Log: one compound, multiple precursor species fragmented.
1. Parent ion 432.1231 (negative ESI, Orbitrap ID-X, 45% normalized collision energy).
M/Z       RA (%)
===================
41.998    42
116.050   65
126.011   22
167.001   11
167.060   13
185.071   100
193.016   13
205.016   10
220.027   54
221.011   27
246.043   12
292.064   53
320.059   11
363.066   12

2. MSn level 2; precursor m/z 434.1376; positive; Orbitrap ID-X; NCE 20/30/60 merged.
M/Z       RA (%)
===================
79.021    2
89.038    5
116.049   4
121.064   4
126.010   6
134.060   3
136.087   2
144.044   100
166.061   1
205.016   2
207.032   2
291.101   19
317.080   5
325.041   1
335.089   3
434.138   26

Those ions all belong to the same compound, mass 433.1304 from 432.1231 as [M-H]-; 433.1303 from 434.1376 as [M+H]+.
What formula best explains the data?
C23H20ClN5O2
Product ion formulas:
from the [M-H]- precursor, 116.050 C8H6N-, 41.998 CNO-
Structure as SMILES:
O=C(c1cc2ccccc2[nH]1)N1CCN(c2ccc(=O)n(-c3ccc(Cl)cc3)n2)CC1
Exam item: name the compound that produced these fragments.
2-(4-CHLOROPHENYL)-6-[4-(1H-INDOLE-2-CARBONYL)PIPERAZIN-1-YL]-2,3-DIHYDROPYRIDAZIN-3-ONE
